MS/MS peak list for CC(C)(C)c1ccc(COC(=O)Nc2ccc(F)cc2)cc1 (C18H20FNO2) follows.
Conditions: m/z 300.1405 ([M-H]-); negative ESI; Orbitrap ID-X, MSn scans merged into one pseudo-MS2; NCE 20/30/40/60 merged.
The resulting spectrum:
111.0249   0.08 | 133.0658   0.02 | 149.0968   0.49 C10H13O- |
226.1038   0.12 C15H13FN- | 242.1349   1.00 C16H17FN- | 300.1402   0.22 C18H19FNO2-
